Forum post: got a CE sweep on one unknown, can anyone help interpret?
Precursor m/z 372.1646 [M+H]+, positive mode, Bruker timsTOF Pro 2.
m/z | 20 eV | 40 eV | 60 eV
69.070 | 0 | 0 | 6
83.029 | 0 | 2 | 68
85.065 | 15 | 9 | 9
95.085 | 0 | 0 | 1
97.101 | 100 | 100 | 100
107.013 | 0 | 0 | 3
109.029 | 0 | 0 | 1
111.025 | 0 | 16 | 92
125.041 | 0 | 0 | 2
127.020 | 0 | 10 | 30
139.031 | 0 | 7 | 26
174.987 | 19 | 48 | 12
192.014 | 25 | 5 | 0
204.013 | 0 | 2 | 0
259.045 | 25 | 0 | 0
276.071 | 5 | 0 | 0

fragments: 259.045 C11H12FO4S+; 192.014 C6H7FNO3S+; 174.987 C6H4FO3S+; 111.025 C6H4FO+; 97.101 C7H13+; 85.065 C5H9O+; 83.029 C5H4F+
formula: C18H26FNO4S
smiles: c1(S(=O)(=O)NC2CCCC2(C)C)ccc(OC2CCOCC2)c(F)c1
